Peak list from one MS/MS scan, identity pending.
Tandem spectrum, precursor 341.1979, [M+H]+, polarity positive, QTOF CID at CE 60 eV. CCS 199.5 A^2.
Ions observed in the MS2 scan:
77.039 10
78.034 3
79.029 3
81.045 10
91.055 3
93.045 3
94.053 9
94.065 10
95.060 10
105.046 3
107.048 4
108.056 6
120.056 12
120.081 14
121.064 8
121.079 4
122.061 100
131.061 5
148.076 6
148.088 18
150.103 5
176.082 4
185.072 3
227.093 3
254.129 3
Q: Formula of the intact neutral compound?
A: C19H24N4O2
Q: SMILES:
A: c1cc(N2CCCC2)nnc1C(=O)Nc1ccc(OC(C)C)cc1C
